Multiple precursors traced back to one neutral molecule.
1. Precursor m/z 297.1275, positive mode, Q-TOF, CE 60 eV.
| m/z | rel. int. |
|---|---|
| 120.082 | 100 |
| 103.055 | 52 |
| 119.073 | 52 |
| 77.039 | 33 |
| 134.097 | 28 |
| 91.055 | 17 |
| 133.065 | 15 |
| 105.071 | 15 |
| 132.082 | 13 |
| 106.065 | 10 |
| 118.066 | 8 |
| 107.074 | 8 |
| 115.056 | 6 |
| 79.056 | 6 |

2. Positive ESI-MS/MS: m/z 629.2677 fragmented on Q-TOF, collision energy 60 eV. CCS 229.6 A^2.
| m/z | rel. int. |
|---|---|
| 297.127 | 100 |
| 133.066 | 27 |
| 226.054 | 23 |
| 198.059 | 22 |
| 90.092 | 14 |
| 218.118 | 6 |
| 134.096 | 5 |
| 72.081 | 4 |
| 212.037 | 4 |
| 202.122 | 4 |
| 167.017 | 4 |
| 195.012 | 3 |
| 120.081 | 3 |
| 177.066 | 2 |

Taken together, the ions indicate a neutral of 314.1308 from 297.1275 as [M+H-H2O]+, 314.1302 from 629.2677 as [2M+H]+.
Q: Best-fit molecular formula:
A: C14H22N2O4S
Q: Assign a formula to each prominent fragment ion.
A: from the [M+H-H2O]+ precursor, 134.097 C9H12N+, 120.082 C8H10N+, 119.073 C8H9N+, 103.055 C8H7+, 77.039 C6H5+
Q: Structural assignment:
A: C(CC(=O)NCC(C)CO)c1ccc(S(=O)(=O)NC)cc1
